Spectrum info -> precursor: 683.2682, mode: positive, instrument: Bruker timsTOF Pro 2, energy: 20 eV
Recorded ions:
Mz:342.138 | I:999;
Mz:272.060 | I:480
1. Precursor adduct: [2M+H]+
2. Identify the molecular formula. C16H23NO5S
3. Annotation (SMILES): CCC(C)(C)OC1CN(S(=O)(=O)c2cccc(CC(=O)O)c2)C1
